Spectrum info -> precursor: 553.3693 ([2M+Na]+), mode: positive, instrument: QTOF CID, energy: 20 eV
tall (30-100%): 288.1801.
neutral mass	265.1903
formula	C13H23N5O
